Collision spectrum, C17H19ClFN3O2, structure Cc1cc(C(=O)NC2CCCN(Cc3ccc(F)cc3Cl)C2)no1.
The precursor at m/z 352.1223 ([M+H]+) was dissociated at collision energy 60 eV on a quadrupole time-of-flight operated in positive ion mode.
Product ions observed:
Peak m/z:
143.0062 116.9906 108.0369 107.0295
intensity:
100 3 5 10
label:
[C7H5ClF+] - [C7H5F+] [C7H4F+]
